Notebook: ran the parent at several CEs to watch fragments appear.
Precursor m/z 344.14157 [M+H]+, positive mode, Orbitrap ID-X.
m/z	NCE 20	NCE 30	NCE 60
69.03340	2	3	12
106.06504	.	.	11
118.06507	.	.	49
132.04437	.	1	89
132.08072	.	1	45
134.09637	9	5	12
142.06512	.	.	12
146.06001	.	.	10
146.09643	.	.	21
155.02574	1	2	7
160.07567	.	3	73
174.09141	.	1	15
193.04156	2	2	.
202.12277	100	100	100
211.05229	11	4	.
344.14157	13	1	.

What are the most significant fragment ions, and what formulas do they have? 211.05229 C11H12ClO2+, 202.12277 C13H16NO+, 174.09141 C11H12NO+, 160.07567 C10H10NO+, 146.09643 C10H12N+, 146.06001 C9H8NO+, 142.06512 C10H8N+, 134.09637 C9H12N+
Top-ranked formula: C20H22ClNO2
Q: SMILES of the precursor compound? Cc1cc(Cl)ccc1OCCCC(=O)N1CCCc2ccccc21
